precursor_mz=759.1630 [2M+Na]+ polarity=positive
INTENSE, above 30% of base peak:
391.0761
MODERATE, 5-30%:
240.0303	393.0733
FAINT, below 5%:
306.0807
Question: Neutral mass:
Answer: 368.0864
Question: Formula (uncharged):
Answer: C16H20N2O4S2
Question: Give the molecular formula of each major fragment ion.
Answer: 240.0303 C8H11NNaO4S+
Question: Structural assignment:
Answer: COc1cc(OC)cc(S(=O)(=O)NC2(c3nccs3)CCCC2)c1
Question: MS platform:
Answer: Bruker timsTOF Pro 2
Question: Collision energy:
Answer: 40 eV
Question: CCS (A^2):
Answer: 264.5
